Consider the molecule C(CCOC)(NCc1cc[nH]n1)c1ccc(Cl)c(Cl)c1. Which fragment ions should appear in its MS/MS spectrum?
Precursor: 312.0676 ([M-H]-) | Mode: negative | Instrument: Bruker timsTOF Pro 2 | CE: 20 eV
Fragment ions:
{"mz": [312.068, 81.046, 134.071, 280.040, 144.961, 166.101, 252.013, 200.006],
 "int": [1.00, 0.77, 0.28, 0.27, 0.21, 0.06, 0.04, 0.03]}
CCS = 174.0
